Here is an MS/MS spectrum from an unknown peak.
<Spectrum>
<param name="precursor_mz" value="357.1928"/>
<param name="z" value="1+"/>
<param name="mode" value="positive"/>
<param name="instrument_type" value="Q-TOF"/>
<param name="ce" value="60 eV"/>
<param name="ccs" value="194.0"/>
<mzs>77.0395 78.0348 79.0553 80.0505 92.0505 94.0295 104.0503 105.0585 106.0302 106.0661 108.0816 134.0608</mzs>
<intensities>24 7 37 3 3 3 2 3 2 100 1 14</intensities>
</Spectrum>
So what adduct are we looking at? [M+H]+
Determine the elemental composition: C19H24N4O3
Structural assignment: O=C(NCC1CC(c2nc(C3CC3)no2)CC1O)c1cccn1C1CC1
